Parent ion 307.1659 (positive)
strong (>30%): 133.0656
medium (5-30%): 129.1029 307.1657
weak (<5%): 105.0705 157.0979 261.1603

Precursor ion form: [M+H]+. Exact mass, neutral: 306.1580. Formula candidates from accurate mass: C13H23FN2O5 (-1.6 ppm), C16H22N2O4 (+2.2 ppm), C14H24F2N2OS (+2.9 ppm), C11H22F4N2O3 (+6.4 ppm), C15H25F2O2P (+8.5 ppm); 24 CHNOPSFCl formulas within 10 ppm. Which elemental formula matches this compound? C16H22N2O4. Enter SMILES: Cc1ccc(C(=O)N2CC(O)C(N(C)CC(=O)O)C2)cc1C. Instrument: Bruker timsTOF Pro 2. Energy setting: 20 eV. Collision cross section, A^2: 173.3.
